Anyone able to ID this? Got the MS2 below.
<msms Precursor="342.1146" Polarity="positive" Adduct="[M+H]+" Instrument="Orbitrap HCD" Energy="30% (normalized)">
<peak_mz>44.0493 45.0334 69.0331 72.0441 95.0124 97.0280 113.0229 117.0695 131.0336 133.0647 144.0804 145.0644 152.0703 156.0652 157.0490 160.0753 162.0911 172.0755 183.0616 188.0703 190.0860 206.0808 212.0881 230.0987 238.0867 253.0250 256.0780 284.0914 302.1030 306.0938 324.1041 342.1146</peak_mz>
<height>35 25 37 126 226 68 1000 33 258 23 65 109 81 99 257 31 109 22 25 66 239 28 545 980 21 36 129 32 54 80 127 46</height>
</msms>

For [M+H]+ the neutral molecule weighs 342.1146 - 1.0073 = 341.1073.
Of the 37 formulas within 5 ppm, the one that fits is C16H17F2NO5 (-0.5 ppm, RDBE 8).
Formulas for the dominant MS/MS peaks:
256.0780 C12H12F2NO3+, loss of C4H6O2
230.0987 C11H14F2NO2+, loss of C5H4O3
212.0881 C11H12F2NO+, loss of C5H6O4
190.0860 C11H12NO2+, loss of C5H6F2O3
157.0490 C7H9O4+, loss of C9H9F2NO
113.0229 C5H5O3+, loss of C11H13F2NO2
95.0124 C5H3O2+, loss of C11H15F2NO3
Substructure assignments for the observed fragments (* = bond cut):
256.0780 *C(=O)N1CCOC(c2cccc(OC(F)F)c2)C1
230.0987 *N1CCOC(c2cccc(OC(F)F)c2)C1
190.0860 *C(=O)N1CCOC(c2cccc(*)c2)C1
113.0229 *C(=O)C1(C(=O)O)CC1
Record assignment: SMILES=O=C(O)C1(C(=O)N2CCOC(c3cccc(OC(F)F)c3)C2)CC1; formula=C16H17F2NO5
